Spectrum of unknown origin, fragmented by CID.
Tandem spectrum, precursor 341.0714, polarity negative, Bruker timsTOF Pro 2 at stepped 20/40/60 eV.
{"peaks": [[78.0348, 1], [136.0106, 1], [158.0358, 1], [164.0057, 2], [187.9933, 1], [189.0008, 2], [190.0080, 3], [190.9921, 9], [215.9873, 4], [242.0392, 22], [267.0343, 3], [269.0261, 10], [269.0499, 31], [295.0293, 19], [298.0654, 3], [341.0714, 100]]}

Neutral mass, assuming [M-H]-: 341.0714 + 1.0073 = 342.0787 Da.
Elemental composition C16H14N4O3S (0.0 ppm, RDBE 12), picked from 100 formulas within 10 ppm.
Fragment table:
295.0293 C14H7N4O2S-, loss of ethanol (C2H6O)
269.0499 C13H9N4OS-, loss of C3H4O2
215.9873 C9H2N3O2S-, loss of C7H11NO
190.9921 C8H3N2O2S-, loss of C8H10N2O
Cleaved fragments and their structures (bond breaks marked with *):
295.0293 *C(=O)Nc1nc2ccc(NC(=O)c3cccnc3)cc2s1
269.0499 *Nc1nc2ccc(NC(=O)c3cccnc3)cc2s1
215.9873 *C(=O)Nc1ccc2nc(NC(*)=O)sc2c1
190.9921 *OC(=O)Nc1nc2ccc(*)cc2s1
The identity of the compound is O=C(Nc1nc2ccc(NC(=O)c3cccnc3)cc2s1)OCC, formula C16H14N4O3S.
